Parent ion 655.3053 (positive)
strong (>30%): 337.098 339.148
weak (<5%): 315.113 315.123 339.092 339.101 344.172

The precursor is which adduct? [2M+Na]+. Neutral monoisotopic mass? 316.1587. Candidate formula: C18H21FN2O2. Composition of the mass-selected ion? C36H42F2N4NaO4+. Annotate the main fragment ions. 339.148 C18H21FN2NaO2+. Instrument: Bruker timsTOF Pro 2. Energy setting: 20/40/60 eV combined. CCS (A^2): 245.9.
